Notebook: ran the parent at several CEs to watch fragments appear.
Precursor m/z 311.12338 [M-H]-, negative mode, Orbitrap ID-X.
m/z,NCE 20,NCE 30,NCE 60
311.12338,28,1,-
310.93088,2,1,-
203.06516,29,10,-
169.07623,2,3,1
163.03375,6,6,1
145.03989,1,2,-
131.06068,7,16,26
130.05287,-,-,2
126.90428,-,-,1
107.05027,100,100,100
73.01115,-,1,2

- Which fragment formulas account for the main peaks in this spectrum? 203.06516 C11H11N2S-; 107.05027 C7H7O-
- Elemental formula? C18H20N2OS
- Please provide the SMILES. Cc1cccc(OCCCSCc2nc3ccccc3[nH]2)c1
